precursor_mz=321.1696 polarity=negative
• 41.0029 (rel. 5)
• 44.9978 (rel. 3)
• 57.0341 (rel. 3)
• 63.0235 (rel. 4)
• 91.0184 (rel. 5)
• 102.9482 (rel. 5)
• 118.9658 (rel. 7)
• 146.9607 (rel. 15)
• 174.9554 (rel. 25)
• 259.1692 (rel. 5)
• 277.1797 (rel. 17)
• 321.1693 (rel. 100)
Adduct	[M-H]-
Candidate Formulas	C19H27FOS (+0.7 ppm), C12H19FN10 (-2.9 ppm), C18H26O5 (-3.6 ppm), C14H22F4N4 (-3.7 ppm); 11 CHNOPSFCl formulas within 5 ppm
Formula	C18H26O5
Smiles	CC1CCCC(O)CCCCCc2cc(O)cc(O)c2C(=O)O1
Name	Zeranol
Instrument	Orbitrap ID-X
Collision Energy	NCE 20/45/60 merged
